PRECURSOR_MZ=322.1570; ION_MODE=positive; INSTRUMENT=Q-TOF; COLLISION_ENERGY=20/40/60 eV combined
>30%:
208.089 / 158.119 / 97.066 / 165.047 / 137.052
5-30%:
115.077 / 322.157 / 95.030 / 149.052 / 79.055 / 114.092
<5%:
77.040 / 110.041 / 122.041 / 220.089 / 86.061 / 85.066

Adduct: [M+H]+
Neutral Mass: 321.1489
Precursor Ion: C16H21FN3O3+
Fragments: 208.089 C10H11FN3O+; 165.047 C8H6FN2O+; 158.119 C8H16NO2+; 149.052 C8H6FN2+; 137.052 C7H6FN2+; 115.077 C6H11O2+; 97.066 C6H9O+; 95.030 C6H4F+
Formula: C16H20FN3O3
Rdbe: 8
Smiles: CN(Cc1nc(-c2ccc(F)cc2)no1)C1(CO)CCOCC1
Name: [4-({[3-(4-fluorophenyl)-1,2,4-oxadiazol-5-yl]methyl}(methyl)amino)oxan-4-yl]methanol
